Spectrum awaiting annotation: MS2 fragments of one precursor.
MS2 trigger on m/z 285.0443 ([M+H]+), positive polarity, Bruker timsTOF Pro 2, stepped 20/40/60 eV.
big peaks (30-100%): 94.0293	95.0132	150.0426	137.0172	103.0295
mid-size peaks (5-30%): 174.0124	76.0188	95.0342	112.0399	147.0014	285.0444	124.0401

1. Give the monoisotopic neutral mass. 284.0368
2. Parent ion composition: C13H9N4O2S+
3. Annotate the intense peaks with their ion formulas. 174.0124 C8H4N3S+, 150.0426 C7H6N2O2+, 147.0014 C7H3N2S+, 137.0172 C6H5N2S+, 103.0295 C6H3N2+, 76.0188 C5H2N+
4. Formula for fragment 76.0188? C5H2N+
5. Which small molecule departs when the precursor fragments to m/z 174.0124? C5H5NO2
6. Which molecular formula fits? C13H8N4O2S
7. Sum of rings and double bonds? 12
8. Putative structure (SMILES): N#Cc1ccc(SCc2noc(-c3ccco3)n2)nc1
